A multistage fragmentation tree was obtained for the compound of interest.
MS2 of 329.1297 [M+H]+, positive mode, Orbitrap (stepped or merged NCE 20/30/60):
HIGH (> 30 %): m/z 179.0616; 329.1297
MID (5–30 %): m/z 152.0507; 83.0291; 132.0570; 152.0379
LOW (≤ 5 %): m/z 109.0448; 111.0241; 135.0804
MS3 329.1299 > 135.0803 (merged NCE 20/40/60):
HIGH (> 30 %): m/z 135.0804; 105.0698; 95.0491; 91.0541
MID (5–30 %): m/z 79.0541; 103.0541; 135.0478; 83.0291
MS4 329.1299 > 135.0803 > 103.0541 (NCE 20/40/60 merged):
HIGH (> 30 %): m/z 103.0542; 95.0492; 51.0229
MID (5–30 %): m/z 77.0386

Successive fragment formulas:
C18H18FN2O3+ -(C9H7FN2O2)-> C9H11O+ -(CH4O)-> C8H7+
formula	C18H17FN2O3
smiles	COc1ccc(C2CN(c3nc4ccc(F)cc4o3)CCO2)cc1
